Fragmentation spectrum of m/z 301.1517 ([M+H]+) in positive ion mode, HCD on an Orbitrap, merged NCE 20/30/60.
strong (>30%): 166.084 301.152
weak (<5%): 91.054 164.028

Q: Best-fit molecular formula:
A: C15H19F3N2O
Q: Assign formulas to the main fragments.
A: 166.084 C7H11F3N+; 91.054 C7H7+
Q: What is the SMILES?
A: C1(C(F)(F)F)CCN(CC(=O)NCc2ccccc2)CC1
